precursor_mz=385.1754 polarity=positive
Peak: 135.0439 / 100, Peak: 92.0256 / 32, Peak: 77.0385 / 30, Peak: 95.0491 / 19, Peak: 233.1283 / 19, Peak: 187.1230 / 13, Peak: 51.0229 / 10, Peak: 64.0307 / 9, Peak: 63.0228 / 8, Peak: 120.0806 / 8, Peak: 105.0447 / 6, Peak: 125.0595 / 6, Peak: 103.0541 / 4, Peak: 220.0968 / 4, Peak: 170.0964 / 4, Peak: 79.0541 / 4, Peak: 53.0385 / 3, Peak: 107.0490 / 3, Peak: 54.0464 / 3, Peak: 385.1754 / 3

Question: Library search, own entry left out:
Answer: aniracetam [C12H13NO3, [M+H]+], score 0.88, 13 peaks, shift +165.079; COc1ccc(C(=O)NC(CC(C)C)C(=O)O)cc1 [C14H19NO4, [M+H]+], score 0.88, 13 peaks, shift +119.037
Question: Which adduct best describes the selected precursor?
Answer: [M+H]+
Question: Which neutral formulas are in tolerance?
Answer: C21H24N2O5 (-1.0 ppm), C16H25ClN6O3 (+1.2 ppm), C11H25ClF4N6O2 (+4.6 ppm); 42 CHNOPSFCl formulas within 5 ppm
Question: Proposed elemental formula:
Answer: C21H24N2O5
Question: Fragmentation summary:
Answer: 233.1283 C13H17N2O2+; 135.0439 C8H7O2+; 95.0491 C6H7O+; 92.0256 C6H4O+; 77.0385 C6H5+
Question: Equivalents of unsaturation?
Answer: 11
Question: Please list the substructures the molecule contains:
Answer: carboxylic acid; amide; methoxy; benzene ring
Question: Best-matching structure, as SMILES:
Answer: COc1ccc(C(=O)NCCCC(=O)NC(Cc2ccccc2)C(=O)O)cc1
Question: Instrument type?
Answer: Orbitrap ID-X, MSn scans merged into one pseudo-MS2
Question: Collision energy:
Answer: merged NCE 20/30/40/60
